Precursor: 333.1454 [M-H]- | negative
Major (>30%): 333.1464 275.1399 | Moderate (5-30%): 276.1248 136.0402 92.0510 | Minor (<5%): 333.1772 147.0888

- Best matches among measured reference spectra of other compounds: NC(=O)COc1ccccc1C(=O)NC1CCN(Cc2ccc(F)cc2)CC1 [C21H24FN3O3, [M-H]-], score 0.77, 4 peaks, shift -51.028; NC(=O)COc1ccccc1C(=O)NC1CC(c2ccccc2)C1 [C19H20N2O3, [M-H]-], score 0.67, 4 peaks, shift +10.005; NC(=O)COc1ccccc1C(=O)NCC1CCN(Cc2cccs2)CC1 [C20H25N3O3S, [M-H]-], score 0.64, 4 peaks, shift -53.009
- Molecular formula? C17H22N2O5
- Calculated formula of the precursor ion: C17H21N2O5-
- Assigned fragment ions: 276.1248 C15H18NO4-; 275.1399 C15H19N2O3-; 136.0402 C7H6NO2-
- What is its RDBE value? 8
- Groups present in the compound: amide, benzene ring, morpholine
- SMILES: NC(=O)COc1cccc(C(=O)N2CCOC3(CCCOC3)C2)c1
- Instrument: Bruker timsTOF Pro 2
- Energy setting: 20/40/60 eV combined
- Collision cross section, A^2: 176.4
